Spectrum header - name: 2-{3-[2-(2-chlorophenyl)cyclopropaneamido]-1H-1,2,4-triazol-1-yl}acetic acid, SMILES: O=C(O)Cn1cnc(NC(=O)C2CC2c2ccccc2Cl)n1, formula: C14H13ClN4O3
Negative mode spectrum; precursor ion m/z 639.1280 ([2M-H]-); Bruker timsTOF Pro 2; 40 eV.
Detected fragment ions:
# mass abundance annotation
68.0255 78 C2H2N3-
194.0381 142 C10H9ClNO-
219.0332 999
221.0475 35
